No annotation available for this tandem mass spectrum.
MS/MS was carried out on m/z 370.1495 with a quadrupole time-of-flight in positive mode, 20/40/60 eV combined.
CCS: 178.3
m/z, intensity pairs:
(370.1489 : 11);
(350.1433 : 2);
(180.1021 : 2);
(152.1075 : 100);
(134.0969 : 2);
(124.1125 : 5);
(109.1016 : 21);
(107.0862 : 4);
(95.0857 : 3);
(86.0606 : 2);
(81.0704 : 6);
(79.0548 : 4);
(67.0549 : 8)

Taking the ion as [M+H]+, the neutral mass is 370.1495 - 1.0073 = 369.1422 Da.
Elemental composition C16H18F3N5O2 (+2.6 ppm, RDBE 9), picked from 79 formulas within 10 ppm.
So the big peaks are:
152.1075 C9H14NO+, loss of C7H5F3N4O
124.1125 C8H14N+, loss of C8H5F3N4O2
109.1016 C8H13+, loss of C8H6F3N5O2
81.0704 C6H9+, loss of C10H10F3N5O2
79.0548 C6H7+, loss of C10H12F3N5O2
67.0549 C5H7+, loss of C11H12F3N5O2
For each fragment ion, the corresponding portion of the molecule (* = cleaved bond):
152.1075 *C1(C2CCCC2)CCNC1=O
67.0549 *C1CCCC1
In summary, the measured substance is Cn1cc(-c2noc(C3(C4CCCC4)CCNC3=O)n2)c(C(F)(F)F)n1, of composition C16H18F3N5O2.
